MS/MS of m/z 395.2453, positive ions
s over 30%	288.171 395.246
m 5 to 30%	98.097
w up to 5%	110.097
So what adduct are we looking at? [M+H]+
Which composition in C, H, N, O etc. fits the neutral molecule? C23H30N4O2
What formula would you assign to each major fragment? 288.171 C16H22N3O2+; 110.097 C7H12N+; 98.097 C6H12N+
Inferred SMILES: N(C)C(=O)c1cccc(NC(=O)C(C)N2CCC(N(C)c3ccccc3)CC2)c1
MS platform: Bruker timsTOF Pro 2
Which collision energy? 20 eV
Collision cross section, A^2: 193.5
